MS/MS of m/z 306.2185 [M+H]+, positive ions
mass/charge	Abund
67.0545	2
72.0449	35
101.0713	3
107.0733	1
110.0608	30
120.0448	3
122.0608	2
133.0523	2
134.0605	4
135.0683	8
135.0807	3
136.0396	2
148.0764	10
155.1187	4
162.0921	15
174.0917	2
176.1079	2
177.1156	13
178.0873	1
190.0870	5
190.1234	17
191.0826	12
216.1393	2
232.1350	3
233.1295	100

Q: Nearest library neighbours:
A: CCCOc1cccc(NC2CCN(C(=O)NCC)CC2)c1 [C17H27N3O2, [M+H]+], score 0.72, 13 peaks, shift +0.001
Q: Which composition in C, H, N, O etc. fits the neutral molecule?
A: C17H27N3O2
Q: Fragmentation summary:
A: 233.1295 C13H17N2O2+, 110.0608 C6H8NO+, 72.0449 C3H6NO+
Q: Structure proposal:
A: CCCOc1cccc(NC2CCN(C(=O)N(C)C)CC2)c1
Q: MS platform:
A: Bruker timsTOF Pro 2
Q: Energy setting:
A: 40 eV
Q: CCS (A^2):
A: 177.8
